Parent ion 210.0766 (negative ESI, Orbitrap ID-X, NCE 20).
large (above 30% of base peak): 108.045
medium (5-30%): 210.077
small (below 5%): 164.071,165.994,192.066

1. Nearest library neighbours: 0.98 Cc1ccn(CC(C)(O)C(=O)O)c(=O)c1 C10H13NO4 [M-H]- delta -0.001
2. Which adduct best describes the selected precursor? [M-H]-
3. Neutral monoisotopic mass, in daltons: 211.0845
4. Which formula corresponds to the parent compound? C10H13NO4
5. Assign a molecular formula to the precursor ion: C10H12NO4-
6. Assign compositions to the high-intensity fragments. 108.045 C6H6NO-
7. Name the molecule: 2-hydroxy-2-methyl-3-(6-methyl-2-oxo-1,2-dihydropyridin-1-yl)propanoic acid
8. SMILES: Cc1cccc(=O)n1CC(C)(O)C(=O)O
